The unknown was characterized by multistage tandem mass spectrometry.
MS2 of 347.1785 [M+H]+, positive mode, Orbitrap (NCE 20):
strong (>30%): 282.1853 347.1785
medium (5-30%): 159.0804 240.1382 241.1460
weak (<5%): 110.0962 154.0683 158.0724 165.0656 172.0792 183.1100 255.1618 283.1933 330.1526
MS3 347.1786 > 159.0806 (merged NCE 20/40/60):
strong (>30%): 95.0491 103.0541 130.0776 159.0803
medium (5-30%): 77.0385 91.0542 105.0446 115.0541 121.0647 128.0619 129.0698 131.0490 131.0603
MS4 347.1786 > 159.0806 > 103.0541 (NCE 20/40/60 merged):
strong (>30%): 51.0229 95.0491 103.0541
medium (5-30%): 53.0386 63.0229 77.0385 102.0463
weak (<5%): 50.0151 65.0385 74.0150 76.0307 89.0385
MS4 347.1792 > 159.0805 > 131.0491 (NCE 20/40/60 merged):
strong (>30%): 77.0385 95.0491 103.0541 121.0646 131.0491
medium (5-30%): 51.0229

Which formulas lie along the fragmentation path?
C19H27N2O2S+ -(C8H16N2OS)-> C11H11O+ -(C3H4O)-> C8H7+
C19H27N2O2S+ -(C8H16N2OS)-> C11H11O+ -(C2H4)-> C9H7O+
{"formula": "C19H26N2O2S", "smiles": "O=S1(=N)CCCC2(CCCN2C(=O)c2cccc(C3CCC3)c2)C1"}
